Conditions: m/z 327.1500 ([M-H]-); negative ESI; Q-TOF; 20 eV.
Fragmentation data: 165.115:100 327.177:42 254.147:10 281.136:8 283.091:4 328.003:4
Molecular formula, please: C14H24N4O3S
Substance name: 2-(1H-imidazol-2-yl)-1-methyl-4-[(oxan-2-yl)methanesulfonyl]piperazine
SMILES: CN1CCN(S(=O)(=O)CC2CCCCO2)CC1c1ncc[nH]1
